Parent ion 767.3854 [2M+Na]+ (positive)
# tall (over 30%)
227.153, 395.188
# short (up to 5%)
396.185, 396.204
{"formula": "C20H28N4OS", "fragments": "395.188 C20H28N4NaOS+, 227.153 C13H20N2Na+", "smiles": "C1CC(CN(C)C(=O)Nc2ncc(C(C)C)s2)CN1Cc1ccccc1", "instrument": "Bruker timsTOF Pro 2", "collision_energy": "20/40/60 eV combined", "ccs": "277.3"}
